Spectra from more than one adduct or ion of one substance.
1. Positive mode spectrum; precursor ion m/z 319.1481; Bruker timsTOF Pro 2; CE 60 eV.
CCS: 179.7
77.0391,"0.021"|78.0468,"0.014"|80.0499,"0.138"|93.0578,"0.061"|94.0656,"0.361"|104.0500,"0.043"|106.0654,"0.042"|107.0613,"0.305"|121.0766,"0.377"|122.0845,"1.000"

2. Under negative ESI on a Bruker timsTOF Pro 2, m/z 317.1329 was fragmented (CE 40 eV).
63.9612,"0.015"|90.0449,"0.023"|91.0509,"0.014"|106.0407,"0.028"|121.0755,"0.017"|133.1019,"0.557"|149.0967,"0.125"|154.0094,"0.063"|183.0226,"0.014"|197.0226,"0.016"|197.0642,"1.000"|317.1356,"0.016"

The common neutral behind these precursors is 318.1408 from 319.1481 as [M+H]+, 318.1402 from 317.1329 as [M-H]-.
Proposed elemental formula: C17H22N2O2S
Which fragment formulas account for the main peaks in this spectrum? from the [M+H]+ precursor, 122.0845 C7H10N2+, 121.0766 C7H9N2+, 107.0613 C6H7N2+, 94.0656 C6H8N+, 93.0578 C6H7N+
SMILES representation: S(=O)(=O)(Nc1c(C)ccnc1C)c1ccc(CC(C)C)cc1
